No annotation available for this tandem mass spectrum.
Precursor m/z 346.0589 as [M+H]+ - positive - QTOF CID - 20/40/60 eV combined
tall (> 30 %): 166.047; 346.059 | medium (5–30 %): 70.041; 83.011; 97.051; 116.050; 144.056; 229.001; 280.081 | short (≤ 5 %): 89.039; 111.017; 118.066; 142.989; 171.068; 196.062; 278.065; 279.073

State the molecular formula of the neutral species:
C12H10F3N5O2S
Candidate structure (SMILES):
Cc1ccc(C#N)cc1S(=O)(=O)Nc1ncn(CC(F)(F)F)n1
